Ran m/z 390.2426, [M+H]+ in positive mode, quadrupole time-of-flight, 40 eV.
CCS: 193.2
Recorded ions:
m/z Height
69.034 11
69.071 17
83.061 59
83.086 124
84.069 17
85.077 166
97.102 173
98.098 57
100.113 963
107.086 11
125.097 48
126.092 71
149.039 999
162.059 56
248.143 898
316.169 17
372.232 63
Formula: C18H35N3O4S
Please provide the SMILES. CC(C)(C)CC(O)CC(=O)N1CCN(S(=O)(=O)N2CCCCCC2)CC1
